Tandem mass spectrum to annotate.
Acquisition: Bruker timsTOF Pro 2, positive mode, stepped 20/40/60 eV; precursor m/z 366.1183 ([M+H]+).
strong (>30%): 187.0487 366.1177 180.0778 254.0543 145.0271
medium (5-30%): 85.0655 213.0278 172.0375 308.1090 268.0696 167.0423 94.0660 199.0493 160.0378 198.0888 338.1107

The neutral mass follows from [M+H]+ as 366.1183 - 1.0073 = 365.1110 Da.
At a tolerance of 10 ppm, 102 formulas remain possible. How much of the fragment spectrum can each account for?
C17H18F2N3O2P +1.5 ppm, 99%
C14H19F3N3O3P -1.6 ppm, 100%
C12H20ClN5O6 +2.2 ppm, 99%
C11H20N5O7P +2.7 ppm, 99%
C16H14F3N5O2 +2.9 ppm, 100%
NOTE: C16H14F3N5O2 and C14H19F3N3O3P tie on coverage -> reporting C16H14F3N5O2 (+2.9 ppm, RDBE 11)
Assigned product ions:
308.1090 C14H13F3N5+, loss of C2H2O2
213.0278 C9H4F3N2O+, loss of C7H11N3O
187.0487 C8H6F3N2+, loss of C8H9N3O2
145.0271 C7H4F3+, loss of C9H11N5O2
85.0655 C5H9O+, loss of C11H6F3N5O
Proposed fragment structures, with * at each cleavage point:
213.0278 *c1nc(-c2cccc(C(F)(F)F)c2)no1
145.0271 *c1cccc(C(F)(F)F)c1
85.0655 *CC1(C)COC1
The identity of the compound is c1cc(-c2noc(-c3cn(CC4(C)COC4)nn3)n2)cc(C(F)(F)F)c1, formula C16H14F3N5O2.
